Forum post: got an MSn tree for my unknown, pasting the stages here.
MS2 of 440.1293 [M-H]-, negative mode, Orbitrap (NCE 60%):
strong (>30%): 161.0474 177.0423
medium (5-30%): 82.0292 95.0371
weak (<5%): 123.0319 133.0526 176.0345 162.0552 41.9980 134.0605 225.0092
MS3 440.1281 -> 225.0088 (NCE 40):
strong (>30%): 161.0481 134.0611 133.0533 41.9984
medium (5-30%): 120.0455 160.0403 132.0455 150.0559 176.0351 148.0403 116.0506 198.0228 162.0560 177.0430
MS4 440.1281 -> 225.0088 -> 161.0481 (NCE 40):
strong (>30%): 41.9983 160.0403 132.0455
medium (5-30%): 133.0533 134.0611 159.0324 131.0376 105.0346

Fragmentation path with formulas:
C22H22N3O5S- -(C13H15N2O)-> C9H7NO4S- -(O2S)-> C9H7NO2-
1. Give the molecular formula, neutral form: C22H23N3O5S
2. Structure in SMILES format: Cc1cc2c(cc1S(=O)(=O)N1CCCC1C(=O)N1CCc3ccccc31)OCC(=O)N2
3. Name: 7-{[2-(2,3-DIHYDRO-1H-INDOLE-1-CARBONYL)PYRROLIDIN-1-YL]SULFONYL}-6-METHYL-3,4-DIHYDRO-2H-1,4-BENZOXAZIN-3-ONE
